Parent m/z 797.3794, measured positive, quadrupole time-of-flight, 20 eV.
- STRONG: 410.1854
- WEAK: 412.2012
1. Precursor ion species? [2M+Na]+
2. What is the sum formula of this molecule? C24H25N3O2
